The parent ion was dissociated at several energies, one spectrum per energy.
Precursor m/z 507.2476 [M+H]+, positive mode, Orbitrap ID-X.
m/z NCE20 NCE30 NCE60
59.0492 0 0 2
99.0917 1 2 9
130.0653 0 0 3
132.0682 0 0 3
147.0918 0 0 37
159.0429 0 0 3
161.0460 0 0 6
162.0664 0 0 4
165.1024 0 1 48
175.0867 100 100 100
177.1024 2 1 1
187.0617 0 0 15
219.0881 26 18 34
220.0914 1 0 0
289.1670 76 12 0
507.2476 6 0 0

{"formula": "C25H30N8O4", "smiles": "C1CN(C)CC(=O)N1Cc1cc2c(nc1C=O)N(C(=O)Nc1cc(NCCOC)c(C#N)cn1)CCC2", "name": "Roblitinib"}
